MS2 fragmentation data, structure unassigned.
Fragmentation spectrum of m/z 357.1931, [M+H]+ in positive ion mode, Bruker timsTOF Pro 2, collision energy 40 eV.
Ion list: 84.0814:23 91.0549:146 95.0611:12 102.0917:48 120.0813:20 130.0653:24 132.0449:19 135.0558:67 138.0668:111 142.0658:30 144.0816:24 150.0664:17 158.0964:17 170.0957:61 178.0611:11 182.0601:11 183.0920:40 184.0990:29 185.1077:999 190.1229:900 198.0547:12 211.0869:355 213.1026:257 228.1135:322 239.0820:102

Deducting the [M+H]+ adduct from the precursor gives 357.1931 - 1.0073 = 356.1858 Da.
Even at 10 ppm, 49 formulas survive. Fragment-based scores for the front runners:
C19H24N4O3 +2.8 ppm, 100%
C12H21FN10O2 +7.1 ppm, 99%
C14H22F2N8O -7.4 ppm, 91%
Rather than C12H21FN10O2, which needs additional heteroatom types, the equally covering C19H24N4O3 is selected (+2.8 ppm, RDBE 10).
Explaining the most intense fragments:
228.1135 C13H14N3O+, loss of C6H11NO2
213.1026 C13H13N2O+, loss of C6H12N2O2
211.0869 C13H11N2O+, loss of C6H14N2O2
190.1229 C12H16NO+, loss of C7H9N3O2
185.1077 C12H13N2+, loss of C7H12N2O3
Substructures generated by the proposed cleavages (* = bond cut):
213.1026 *c1cc(NC(=O)C(*)c2ccccc2)cn1C
211.0869 *c1cc(NC(=O)C(*)c2ccccc2)cn1C
190.1229 *C(c1ccccc1)N1CCC(O)CC1
Identified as Cn1cc(NC(=O)C(c2ccccc2)N2CCC(O)CC2)cc1C(N)=O (molecular formula C19H24N4O3).
